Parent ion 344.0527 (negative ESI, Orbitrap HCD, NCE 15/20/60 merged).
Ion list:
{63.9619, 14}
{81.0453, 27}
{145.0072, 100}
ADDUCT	[M-H]-
NEUTRAL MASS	345.0595
FORMULA	C13H13F2N3O4S
SMILES	CN(C(C(=O)O)c1c(F)cccc1F)S(=O)(=O)c1cn(C)cn1
